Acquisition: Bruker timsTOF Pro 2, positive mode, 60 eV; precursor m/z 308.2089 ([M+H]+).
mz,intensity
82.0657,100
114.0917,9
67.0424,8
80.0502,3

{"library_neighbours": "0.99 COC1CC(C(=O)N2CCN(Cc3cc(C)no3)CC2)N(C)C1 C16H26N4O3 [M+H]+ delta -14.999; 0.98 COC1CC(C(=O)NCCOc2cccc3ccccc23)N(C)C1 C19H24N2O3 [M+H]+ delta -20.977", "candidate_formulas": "C12H26FN5O3 (-1.1 ppm), C15H25N5O2 (+2.6 ppm), C15H33NOS2 (+4.1 ppm); 9 CHNOPSFCl formulas within 10 ppm", "formula": "C15H25N5O2", "fragments": "114.0917 C6H12NO+; 82.0657 C5H8N+; 67.0424 C4H5N+", "smiles": "COC1CC(C(=O)N2CCN(c3cc(C)[nH]n3)CC2)N(C)C1"}
